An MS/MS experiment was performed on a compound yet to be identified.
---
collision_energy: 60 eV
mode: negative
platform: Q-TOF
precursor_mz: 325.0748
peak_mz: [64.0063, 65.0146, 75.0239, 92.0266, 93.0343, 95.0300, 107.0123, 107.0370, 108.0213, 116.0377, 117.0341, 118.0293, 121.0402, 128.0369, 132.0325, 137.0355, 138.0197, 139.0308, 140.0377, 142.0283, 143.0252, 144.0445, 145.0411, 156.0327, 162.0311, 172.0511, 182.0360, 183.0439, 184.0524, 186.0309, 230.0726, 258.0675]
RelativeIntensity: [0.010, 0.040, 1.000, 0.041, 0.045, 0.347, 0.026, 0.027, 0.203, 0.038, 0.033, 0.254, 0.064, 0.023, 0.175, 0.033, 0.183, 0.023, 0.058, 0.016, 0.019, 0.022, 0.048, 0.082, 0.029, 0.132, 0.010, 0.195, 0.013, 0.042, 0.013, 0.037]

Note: [M-H]- assumed; M = 325.0748 + 1.0073 = 326.0821 Da.
Q: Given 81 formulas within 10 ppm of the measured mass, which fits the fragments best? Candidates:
C16H11FN4O3 +1.7 ppm, 100%
C13H12F2N4O4 -1.8 ppm, 100%
C14H16FN2O4P -3.4 ppm, 100%
C15H16ClFN2O3 -3.9 ppm, 100%
C16H14N4O2S -5.1 ppm, 100%
The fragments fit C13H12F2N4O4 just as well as C16H11FN4O3, but the true formula is C16H11FN4O3 (+1.7 ppm, RDBE 13).
Here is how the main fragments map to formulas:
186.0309 C9H4N3O2-, loss of C7H6FNO
172.0511 C9H6N3O-, loss of C7H4FNO2
156.0327 C9H4N2O-, loss of C7H6FN2O2
140.0377 C9H4N2-, loss of C7H6FN2O3
118.0293 C7H4NO-, loss of C9H6FN3O2
95.0300 C6H4F-, loss of C10H6N4O3
75.0239 C6H3-, loss of C10H7FN4O3
Proposed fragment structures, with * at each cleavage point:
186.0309 *c1ccnn1-c1ccc([N+](=O)[O-])cc1
172.0511 *c1ccnn1-c1ccc([N+](*)=O)cc1
140.0377 *c1ccc(-n2nccc2*)cc1
118.0293 *NC(=O)c1ccccc1*
Top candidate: 2-fluoro-N-[1-(4-nitrophenyl)-1H-pyrazol-5-yl]benzamide, C16H11FN4O3, SMILES O=C(Nc1ccnn1-c1ccc([N+](=O)[O-])cc1)c1ccccc1F
